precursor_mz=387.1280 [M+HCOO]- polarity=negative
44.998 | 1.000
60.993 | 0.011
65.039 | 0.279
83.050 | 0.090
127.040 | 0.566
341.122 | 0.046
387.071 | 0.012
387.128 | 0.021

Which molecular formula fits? C16H22O8
Precursor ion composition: C17H23O10-
Fragment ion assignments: 127.040 C6H7O3-; 65.039 C5H5-; 44.998 CHO2-
Based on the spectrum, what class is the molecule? Carboxylic acids and derivatives / Tricarboxylic acids and derivatives
Detected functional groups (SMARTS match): ester; lactone; alcohol
Tentative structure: CC(=O)OC(C)C(C=CC(O)C(O)C1CC=CC(=O)O1)OC(C)=O
Common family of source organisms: Lamiaceae
Which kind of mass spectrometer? Orbitrap ID-X
Energy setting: NCE 15
